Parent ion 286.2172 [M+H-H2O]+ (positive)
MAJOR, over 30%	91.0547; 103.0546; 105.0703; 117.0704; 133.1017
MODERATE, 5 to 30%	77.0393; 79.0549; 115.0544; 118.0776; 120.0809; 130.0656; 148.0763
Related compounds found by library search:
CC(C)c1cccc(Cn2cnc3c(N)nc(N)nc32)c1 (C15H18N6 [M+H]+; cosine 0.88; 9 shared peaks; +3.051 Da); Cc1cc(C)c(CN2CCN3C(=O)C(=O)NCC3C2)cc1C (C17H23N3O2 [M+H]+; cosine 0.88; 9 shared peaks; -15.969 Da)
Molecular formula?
C19H29NO2
Fragmentation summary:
133.1017 C10H13+, 117.0704 C9H9+, 105.0703 C8H9+
Rings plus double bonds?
6
Output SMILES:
CC(C)c1cccc(CC(=O)NCC2(O)CCCC2(C)C)c1
Instrument:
Bruker timsTOF Pro 2
Energy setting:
60 eV
Collision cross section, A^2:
178.8
